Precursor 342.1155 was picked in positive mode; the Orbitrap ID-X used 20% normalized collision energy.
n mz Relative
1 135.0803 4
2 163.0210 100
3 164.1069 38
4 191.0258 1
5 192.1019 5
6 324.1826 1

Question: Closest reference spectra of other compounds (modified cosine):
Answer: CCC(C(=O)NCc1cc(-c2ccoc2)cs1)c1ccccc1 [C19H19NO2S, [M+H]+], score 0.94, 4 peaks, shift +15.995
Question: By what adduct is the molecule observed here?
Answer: [M+H]+
Question: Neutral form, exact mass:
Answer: 341.1086
Question: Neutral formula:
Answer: C19H19NO3S
Question: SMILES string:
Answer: CCOc1ccc(CC(=O)NCc2cc(-c3ccco3)cs2)cc1
